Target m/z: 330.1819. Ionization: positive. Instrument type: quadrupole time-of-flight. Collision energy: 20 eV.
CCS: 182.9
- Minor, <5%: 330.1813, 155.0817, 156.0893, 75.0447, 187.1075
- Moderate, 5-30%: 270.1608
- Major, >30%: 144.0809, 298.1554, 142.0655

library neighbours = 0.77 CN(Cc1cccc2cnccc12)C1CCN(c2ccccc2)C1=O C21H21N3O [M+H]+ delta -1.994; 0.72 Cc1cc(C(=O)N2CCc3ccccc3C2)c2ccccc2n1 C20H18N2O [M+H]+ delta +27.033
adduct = [M+H]+
formula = C18H23N3O3
fragments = 298.1554 C17H20N3O2+; 270.1608 C16H20N3O+; 155.0817 C7H11N2O2+; 144.0809 C10H10N+; 142.0655 C10H8N+
smiles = COC(OC)C(=O)N1CCN(Cc2cnc3ccccc3c2)CC1
